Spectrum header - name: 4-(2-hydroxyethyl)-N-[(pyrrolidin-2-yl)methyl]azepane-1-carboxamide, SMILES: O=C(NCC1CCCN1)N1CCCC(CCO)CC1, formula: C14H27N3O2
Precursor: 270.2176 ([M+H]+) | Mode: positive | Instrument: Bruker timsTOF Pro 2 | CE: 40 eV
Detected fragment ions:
Peak: 152.108 / 5; Peak: 144.139 / 55; Peak: 127.087 / 100; Peak: 126.128 / 5;
Peak: 109.102 / 8; Peak: 99.092 / 6; Peak: 84.082 / 54; Peak: 82.066 / 6;
Peak: 81.071 / 5; Peak: 67.055 / 5
